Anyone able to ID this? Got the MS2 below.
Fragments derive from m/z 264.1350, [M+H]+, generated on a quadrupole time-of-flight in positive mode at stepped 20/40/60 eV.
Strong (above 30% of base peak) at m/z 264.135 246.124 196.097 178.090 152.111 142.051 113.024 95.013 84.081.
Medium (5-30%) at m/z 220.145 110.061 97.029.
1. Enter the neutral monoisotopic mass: 263.1270
2. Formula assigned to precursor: C13H18N3O3+
3. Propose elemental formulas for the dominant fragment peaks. 246.124 C13H16N3O2+; 196.097 C10H14NO3+; 113.024 C5H5O3+; 95.013 C5H3O2+; 84.081 C5H10N+
4. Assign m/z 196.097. C10H14NO3+
5. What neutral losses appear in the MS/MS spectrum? H2O (water) to 246.124
6. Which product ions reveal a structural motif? 84.081 = tetrahydropyridinium (piperidine type)
7. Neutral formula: C13H17N3O3
8. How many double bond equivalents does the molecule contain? 7
9. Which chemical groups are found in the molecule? carboxylic acid; amide; piperidine; pyrazole
10. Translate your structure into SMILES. C(=O)(N1CCCC(n2cccn2)C1)C1(C(=O)O)CC1
11. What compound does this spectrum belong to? 1-[3-(1H-pyrazol-1-yl)piperidine-1-carbonyl]cyclopropane-1-carboxylic acid
